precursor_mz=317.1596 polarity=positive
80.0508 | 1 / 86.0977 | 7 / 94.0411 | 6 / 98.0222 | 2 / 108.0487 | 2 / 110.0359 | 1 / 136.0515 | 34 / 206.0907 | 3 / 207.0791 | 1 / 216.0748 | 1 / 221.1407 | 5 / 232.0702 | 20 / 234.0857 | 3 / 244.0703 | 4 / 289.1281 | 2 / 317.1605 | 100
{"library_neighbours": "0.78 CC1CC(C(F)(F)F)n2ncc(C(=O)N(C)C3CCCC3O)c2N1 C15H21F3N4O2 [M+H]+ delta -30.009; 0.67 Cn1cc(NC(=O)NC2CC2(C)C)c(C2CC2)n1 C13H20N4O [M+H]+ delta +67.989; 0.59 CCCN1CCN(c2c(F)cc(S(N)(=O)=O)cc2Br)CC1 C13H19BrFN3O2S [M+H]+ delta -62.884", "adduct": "[M+H]+", "neutral_mass": "316.1511", "candidate_formulas": "C16H23ClF2N2 (+1.7 ppm), C16H28O2S2 (-2.4 ppm), C14H19F3N4O (+3.9 ppm), C16H25FO3S (+4.7 ppm), C11H20N6O5 (+8.9 ppm); 39 CHNOPSFCl formulas within 10 ppm", "formula": "C14H19F3N4O", "fragments": "244.0703 C10H9F3N3O+, 232.0702 C9H9F3N3O+, 221.1407 C11H17N4O+, 136.0515 C6H6N3O+, 86.0977 C5H12N+", "smiles": "n1cc(C(=O)N(CC)C2CC2)c2n1C(C(F)(F)F)CC(C)N2", "instrument": "Bruker timsTOF Pro 2", "collision_energy": "20/40/60 eV combined"}
